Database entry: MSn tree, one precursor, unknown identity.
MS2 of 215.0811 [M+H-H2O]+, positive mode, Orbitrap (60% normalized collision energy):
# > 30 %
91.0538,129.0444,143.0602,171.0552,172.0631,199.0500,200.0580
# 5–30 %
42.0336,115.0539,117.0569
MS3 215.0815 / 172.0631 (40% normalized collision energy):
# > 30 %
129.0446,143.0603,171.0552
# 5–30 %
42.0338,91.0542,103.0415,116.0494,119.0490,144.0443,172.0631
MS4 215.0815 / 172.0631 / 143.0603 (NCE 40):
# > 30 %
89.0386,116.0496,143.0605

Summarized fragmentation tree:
C12H11N2O2+, minus C2H3O gives C10H8N2O+, minus CHO gives C9H7N2+
- Molecular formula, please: C12H12N2O3
- SMILES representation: OC(=O)c1cn(C)nc1-c1ccccc1OC
- Compound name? 3-(2-methoxyphenyl)-1-methyl-1H-pyrazole-4-carboxylic acid
